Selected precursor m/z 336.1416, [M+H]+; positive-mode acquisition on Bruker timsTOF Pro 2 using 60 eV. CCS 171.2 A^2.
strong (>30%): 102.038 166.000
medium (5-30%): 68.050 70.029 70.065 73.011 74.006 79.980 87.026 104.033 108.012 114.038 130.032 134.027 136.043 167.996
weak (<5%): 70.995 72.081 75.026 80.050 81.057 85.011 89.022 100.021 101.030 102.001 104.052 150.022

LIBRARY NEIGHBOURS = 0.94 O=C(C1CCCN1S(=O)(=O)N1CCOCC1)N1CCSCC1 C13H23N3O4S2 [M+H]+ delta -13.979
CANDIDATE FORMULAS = C13H25N3O3S2 (+1.8 ppm), C11H22FN7S2 (-5.6 ppm), C13H18ClN9 (-9.1 ppm); 51 CHNOPSFCl formulas within 10 ppm
FORMULA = C13H25N3O3S2
FRAGMENTS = 130.032 C5H8NOS+, 102.038 C4H8NS+, 87.026 C4H7S+, 73.011 C3H5S+, 70.029 C3H4NO+
RDBE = 3
SMILES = CCN(CC)S(=O)(=O)N1CCCC1C(=O)N1CCSCC1
NAME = N,N-diethyl-2-(thiomorpholine-4-carbonyl)pyrrolidine-1-sulfonamide
